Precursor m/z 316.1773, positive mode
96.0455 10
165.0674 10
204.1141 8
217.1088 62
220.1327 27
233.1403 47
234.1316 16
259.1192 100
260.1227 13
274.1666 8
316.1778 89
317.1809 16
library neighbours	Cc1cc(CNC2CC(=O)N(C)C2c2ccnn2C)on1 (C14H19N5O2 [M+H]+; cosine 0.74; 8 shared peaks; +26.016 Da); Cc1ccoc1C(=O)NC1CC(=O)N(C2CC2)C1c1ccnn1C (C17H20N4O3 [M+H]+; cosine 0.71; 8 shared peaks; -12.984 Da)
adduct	[M+H]+
candidate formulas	C16H21N5O2 (+1.6 ppm), C16H29NOS2 (+3.1 ppm), C13H25N5O2S (-9.1 ppm); 24 CHNOPSFCl formulas within 10 ppm
formula	C16H21N5O2
fragments	259.1192 C13H15N4O2+, 233.1403 C12H17N4O+, 217.1088 C11H13N4O+, 165.0674 C8H9N2O2+, 96.0455 C5H6NO+
smiles	Cc1cc(CNC2CC(=O)N(C3CC3)C2c2ccnn2C)on1
name	(4R,5R)-1-cyclopropyl-4-{[(3-methyl-1,2-oxazol-5-yl)methyl]amino}-5-(1-methyl-1H-pyrazol-5-yl)pyrrolidin-2-one
instrument	Bruker timsTOF Pro 2
collision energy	20 eV
ccs	171.6
